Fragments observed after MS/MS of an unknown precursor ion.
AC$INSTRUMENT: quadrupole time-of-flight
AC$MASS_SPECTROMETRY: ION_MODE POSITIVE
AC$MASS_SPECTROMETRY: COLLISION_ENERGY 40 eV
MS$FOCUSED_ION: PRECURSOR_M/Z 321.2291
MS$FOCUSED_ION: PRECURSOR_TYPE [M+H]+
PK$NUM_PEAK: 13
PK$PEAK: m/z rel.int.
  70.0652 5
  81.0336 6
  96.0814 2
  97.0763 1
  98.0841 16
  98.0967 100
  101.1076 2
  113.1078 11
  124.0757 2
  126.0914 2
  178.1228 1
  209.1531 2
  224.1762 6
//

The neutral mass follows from [M+H]+ as 321.2291 - 1.0073 = 320.2218 Da.
12 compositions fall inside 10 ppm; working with C17H28N4O2 (+1.9 ppm; RDBE 6).
Breaking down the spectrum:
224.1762 C12H22N3O+, loss of C5H7NO
113.1078 C6H13N2+, loss of C11H16N2O2
98.0967 C6H12N+, loss of C11H17N3O2
98.0841 C5H10N2+, loss of C12H19N2O2
81.0336 C5H5O+, loss of C12H24N4O
70.0652 C4H8N+, loss of C13H21N3O2
Conclusion: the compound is CN1CCN(CC2CCN(C(=O)NCc3ccoc3)CC2)CC1, formula C17H28N4O2.
